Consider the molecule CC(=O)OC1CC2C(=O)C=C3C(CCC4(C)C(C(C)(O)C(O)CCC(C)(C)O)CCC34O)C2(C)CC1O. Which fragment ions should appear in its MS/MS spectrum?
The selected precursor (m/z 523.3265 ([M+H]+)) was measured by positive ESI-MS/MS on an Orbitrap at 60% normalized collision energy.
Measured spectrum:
30-100% at m/z 69.070 81.070 97.064 107.085 123.080 125.096 173.096.
5-30% at m/z 93.070 145.101 165.127 225.128 255.175.
